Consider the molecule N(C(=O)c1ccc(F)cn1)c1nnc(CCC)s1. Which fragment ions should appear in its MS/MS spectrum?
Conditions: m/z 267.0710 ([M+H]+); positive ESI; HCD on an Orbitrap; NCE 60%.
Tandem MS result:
+++ (>30%): 114.0348
++ (5-30%): 96.0242, 98.0398, 142.0299, 170.0384
+ (<5%): 70.0649, 76.0180
